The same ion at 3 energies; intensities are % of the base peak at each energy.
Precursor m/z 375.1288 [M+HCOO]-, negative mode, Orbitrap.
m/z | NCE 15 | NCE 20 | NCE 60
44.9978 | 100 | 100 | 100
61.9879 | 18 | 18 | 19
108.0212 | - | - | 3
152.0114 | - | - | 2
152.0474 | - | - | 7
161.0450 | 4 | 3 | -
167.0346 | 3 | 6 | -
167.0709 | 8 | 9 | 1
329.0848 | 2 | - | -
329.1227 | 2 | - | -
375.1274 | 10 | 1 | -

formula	C15H22O8
class	Organic oxygen compounds > Organooxygen compounds > Carbohydrates and carbohydrate conjugates
smiles	COc1cc(CCO)ccc1OC1OC(CO)C(O)C(O)C1O
name	Homovanillyl alcohol 4-O-glucoside
